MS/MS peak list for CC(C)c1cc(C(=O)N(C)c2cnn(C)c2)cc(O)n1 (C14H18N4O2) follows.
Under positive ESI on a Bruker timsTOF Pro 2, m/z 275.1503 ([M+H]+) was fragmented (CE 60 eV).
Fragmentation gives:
77.0392 ... 86
79.0546 ... 20
91.0548 ... 69
93.0601 ... 44
94.0656 ... 33 "C6H8N+"
104.0500 ... 45 "C7H6N+"
108.0814 ... 16 "C7H10N+"
118.0656 ... 16 "C8H8N+"
119.0724 ... 29 "C8H9N+"
122.0606 ... 47 "C7H8NO+"
136.0761 ... 15 "C8H10NO+"
137.0841 ... 100
Collision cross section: 167.1
